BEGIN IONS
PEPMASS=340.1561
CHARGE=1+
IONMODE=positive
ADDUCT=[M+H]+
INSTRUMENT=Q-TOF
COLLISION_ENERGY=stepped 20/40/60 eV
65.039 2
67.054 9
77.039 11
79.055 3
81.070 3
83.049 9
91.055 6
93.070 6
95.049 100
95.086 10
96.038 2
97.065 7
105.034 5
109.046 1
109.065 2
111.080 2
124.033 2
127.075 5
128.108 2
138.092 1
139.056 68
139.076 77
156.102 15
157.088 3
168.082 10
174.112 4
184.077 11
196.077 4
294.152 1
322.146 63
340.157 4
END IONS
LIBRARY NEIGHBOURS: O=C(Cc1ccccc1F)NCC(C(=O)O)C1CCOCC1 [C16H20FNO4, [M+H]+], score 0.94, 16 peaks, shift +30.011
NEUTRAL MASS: 339.1482
FORMULA: C17H22FNO5
NAME: 3-[2-(3-fluoro-4-methoxyphenyl)acetamido]-2-(oxan-4-yl)propanoic acid
SMILES: COc1ccc(CC(=O)NCC(C(=O)O)C2CCOCC2)cc1F
